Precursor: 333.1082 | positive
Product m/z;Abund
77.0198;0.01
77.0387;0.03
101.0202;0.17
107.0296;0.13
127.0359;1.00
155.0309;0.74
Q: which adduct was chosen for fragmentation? [M+H]+. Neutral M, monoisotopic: 332.1006. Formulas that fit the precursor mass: C14H18F2N2O3S (+0.9 ppm), C12H20F4N2S2 (+1.6 ppm), C13H20ClF3O4 (+2.1 ppm), C17H20N2OS2 (-2.4 ppm), C10H17N6O5P (+3.4 ppm); 81 CHNOPSFCl formulas within 10 ppm. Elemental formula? C14H18F2N2O3S. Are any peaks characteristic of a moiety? 77.0387 = phenyl. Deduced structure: Cc1cc(C(=O)N2CCN(S(C)(=O)=O)C(C)C2)c(F)cc1F. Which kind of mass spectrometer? Bruker timsTOF Pro 2. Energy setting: 60 eV. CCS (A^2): 166.7.
